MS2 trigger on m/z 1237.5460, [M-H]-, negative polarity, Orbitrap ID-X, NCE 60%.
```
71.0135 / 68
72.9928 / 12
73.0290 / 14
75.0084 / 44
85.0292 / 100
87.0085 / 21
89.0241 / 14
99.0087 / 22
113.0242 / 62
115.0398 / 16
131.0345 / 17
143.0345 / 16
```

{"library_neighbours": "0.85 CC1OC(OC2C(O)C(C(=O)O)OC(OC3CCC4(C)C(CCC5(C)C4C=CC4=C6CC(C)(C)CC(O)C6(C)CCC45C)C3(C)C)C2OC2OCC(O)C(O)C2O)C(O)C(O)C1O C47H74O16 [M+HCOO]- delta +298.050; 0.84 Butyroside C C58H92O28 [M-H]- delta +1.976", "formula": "C57H90O29", "fragments": "113.0242 C5H5O3-; 99.0087 C4H3O3-; 85.0292 C4H5O2-; 75.0084 C2H3O3-; 71.0135 C3H3O2-", "class": "Lipids and lipid-like molecules > Prenol lipids > Terpene glycosides", "smiles": "CC1OC(OC2C(OC(=O)C34CCC(C)(C)CC3C3=CCC5C6(C)CC(O)C(OC7OC(C(=O)O)C(O)C(O)C7O)C(C)(CO)C6C(O)CC5(C)C3(C)CC4O)OC(CO)C2O)C(O)C(O)C1OC1OCC(O)C(OC2OCC(O)(CO)C2O)C1O"}
